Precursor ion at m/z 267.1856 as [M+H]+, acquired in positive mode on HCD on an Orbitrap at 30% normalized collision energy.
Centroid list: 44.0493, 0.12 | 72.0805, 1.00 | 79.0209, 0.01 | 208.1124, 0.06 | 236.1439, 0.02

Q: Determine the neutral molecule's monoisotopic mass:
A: 266.1783
Q: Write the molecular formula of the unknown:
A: C18H22N2
Q: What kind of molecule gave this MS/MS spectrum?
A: Benzazepines / Dibenzazepines
Q: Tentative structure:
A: CNCCCN1c2ccccc2CCc2ccccc21
Q: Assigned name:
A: desipramine
